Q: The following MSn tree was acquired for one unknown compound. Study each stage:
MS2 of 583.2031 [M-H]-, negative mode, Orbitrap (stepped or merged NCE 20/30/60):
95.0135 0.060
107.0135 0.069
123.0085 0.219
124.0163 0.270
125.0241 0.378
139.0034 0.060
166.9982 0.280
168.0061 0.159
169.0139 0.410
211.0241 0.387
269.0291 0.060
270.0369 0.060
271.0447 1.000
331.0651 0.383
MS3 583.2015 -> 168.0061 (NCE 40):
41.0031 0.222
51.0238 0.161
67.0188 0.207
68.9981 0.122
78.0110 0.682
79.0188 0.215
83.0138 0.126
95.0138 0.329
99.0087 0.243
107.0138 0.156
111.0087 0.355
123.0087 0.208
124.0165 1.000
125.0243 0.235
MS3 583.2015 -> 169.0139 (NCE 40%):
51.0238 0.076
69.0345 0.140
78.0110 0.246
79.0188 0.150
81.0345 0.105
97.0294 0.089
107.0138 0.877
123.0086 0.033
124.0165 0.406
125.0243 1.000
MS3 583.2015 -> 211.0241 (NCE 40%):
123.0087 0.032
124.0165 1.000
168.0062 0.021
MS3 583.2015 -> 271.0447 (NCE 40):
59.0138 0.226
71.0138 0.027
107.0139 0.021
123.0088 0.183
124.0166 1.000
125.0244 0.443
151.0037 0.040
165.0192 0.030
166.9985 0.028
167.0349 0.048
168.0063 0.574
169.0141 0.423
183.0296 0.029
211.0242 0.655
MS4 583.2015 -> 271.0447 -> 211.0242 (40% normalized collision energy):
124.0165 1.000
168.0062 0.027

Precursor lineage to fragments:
C27H35O14- -(C20H31O9)-> C7H4O5-
C27H35O14- -(C20H30O9)-> C7H5O5-
C27H35O14- -(C18H28O8)-> C9H7O6-
C27H35O14- -(C16H24O6)-> C11H11O8- -(C2H4O2)-> C9H7O6-
Formula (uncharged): C27H36O14
Into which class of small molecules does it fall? Benzenoids > Benzene and substituted derivatives > Benzoic acids and derivatives
Any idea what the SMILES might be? CC1(C)C(=O)C(=CC(C)(C)O)C(O)(OC2OC(COC(=O)c3cc(O)c(O)c(O)c3)C(O)C(O)C2O)C(C)(C)C1=O
